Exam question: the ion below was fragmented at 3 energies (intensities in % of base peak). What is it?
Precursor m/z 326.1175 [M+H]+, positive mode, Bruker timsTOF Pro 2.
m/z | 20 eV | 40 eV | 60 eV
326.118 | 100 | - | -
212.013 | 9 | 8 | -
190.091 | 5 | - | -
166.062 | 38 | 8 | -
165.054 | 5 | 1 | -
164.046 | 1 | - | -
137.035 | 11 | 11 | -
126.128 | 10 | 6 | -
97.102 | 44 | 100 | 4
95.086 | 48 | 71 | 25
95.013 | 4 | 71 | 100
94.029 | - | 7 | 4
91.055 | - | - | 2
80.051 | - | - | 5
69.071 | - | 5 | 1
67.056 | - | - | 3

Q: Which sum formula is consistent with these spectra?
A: C14H19N3O4S
Q: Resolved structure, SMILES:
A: O=S(=O)(CC1CCCCC1)NCc1noc(-c2ccco2)n1
Q: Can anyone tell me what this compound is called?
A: 1-cyclohexyl-N-{[5-(furan-2-yl)-1,2,4-oxadiazol-3-yl]methyl}methanesulfonamide
